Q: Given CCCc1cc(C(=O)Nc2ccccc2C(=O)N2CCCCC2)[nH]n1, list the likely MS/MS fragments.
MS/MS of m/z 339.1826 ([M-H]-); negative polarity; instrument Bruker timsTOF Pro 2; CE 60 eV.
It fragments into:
idx | Ion m/z | I(rel) | ion
---: | ---: | ---: | ---:
1 | 68.0500 | 4 | C4H6N-
2 | 80.0381 | 27 | C4H4N2-
3 | 81.0463 | 69 | C4H5N2-
4 | 92.0504 | 100 | C6H6N-
5 | 93.0458 | 24 | C5H5N2-
6 | 107.0615 | 6 | C6H7N2-
7 | 109.0769 | 84 | C6H9N2-
8 | 117.0452 | 35 | C7H5N2-
9 | 134.0705 | 8 | C7H8N3-
10 | 135.0562 | 8 | C7H7N2O-
11 | 144.0436 | 3 | C9H6NO-
12 | 157.0746 | 4 | 
13 | 158.0483 | 2 | C9H6N2O-
14 | 169.0407 | 33 | C10H5N2O-
15 | 180.0654 | 2 | 
16 | 203.1160 | 4 | 
17 | 203.1268 | 4 | 
18 | 237.1439 | 2 | 
